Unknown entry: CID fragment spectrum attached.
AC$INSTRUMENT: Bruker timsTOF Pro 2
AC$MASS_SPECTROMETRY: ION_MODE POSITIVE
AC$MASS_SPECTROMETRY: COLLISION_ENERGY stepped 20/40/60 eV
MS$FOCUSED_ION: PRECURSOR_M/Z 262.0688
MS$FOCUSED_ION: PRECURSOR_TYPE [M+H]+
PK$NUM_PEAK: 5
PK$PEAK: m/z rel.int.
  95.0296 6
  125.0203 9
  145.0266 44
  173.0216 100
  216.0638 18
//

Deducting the [M+H]+ adduct from the precursor gives 262.0688 - 1.0073 = 261.0615 Da.
Elemental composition C11H10F3NO3 (+0.9 ppm, RDBE 6), picked from 27 formulas within 10 ppm.
Candidate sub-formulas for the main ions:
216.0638 C10H9F3NO+, loss of formic acid (or H2O + CO) (CH2O2)
173.0216 C8H4F3O+, loss of C3H7NO2
145.0266 C7H4F3+, loss of C4H7NO3
125.0203 C7H3F2+, loss of C4H8FNO3
95.0296 C6H4F+, loss of C5H7F2NO3
Substructure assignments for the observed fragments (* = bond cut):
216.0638 *C(C)NC(=O)c1cc(C(F)F)ccc1F
173.0216 *C(=O)c1cc(C(F)F)ccc1F
145.0266 *c1cc(C(F)F)ccc1F
95.0296 *c1ccc(F)c(*)c1
The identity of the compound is CC(NC(=O)c1cc(C(F)F)ccc1F)C(=O)O, formula C11H10F3NO3.
